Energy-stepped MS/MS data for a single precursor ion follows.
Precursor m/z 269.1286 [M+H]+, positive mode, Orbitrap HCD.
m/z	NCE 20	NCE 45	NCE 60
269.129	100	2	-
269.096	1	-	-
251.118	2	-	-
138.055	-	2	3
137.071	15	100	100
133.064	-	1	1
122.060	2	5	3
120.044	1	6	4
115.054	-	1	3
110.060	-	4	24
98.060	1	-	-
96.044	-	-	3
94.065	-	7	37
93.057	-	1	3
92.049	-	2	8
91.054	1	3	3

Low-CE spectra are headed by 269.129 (C16H17N2O2+); high-CE spectra are headed by 137.071 (C7H9N2O+).
1. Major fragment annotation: 137.071 C7H9N2O+; 94.065 C6H8N+
2. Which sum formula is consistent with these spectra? C16H16N2O2
3. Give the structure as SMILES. c12ccccc1CC(O)C2NC(=O)c1ccc(C)nc1
